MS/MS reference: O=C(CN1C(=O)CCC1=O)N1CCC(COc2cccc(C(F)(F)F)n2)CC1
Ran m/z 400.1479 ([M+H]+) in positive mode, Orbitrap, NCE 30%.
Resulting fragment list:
MZ <- c(81.0694, 98.0960, 112.0389, 140.0339, 237.1234)
I <- c(4, 100, 5, 5, 9)
ion <- c("C6H9+", "C6H12N+", "C5H6NO2+", "C6H6NO3+", "C12H17N2O3+")
